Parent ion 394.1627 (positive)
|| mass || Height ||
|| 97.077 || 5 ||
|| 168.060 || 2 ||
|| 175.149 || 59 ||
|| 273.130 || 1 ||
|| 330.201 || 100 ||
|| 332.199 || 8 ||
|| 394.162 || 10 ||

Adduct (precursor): [M+H]+. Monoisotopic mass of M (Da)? 393.1545. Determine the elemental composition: C19H27N3O2S2. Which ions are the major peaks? 175.149 C13H19+. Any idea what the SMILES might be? Cc1cc(C(C)(C)C)cc(C)c1CS(=O)(=O)c1nnc(N2CCCC2)s1. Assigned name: 2-[(4-tert-butyl-2,6-dimethylphenyl)methanesulfonyl]-5-(pyrrolidin-1-yl)-1,3,4-thiadiazole. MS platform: Bruker timsTOF Pro 2. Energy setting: 20 eV. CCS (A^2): 192.0.
